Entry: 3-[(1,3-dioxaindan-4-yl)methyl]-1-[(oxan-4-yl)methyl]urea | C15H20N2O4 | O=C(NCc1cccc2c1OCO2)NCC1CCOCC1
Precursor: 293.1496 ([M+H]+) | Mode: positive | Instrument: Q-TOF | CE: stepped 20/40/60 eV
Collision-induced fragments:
135.045 = 100 = C8H7O2+; 99.082 = 68 = C6H11O+; 116.108 = 34 = C6H14NO+; 77.040 = 13 = C6H5+; 293.151 = 12 = C15H21N2O4+; 152.072 = 7 = C8H10NO2+; 79.055 = 7 = C6H7+; 105.035 = 6 = C7H5O+; 81.072 = 5 = C6H9+; 142.087 = 2 = C7H12NO2+
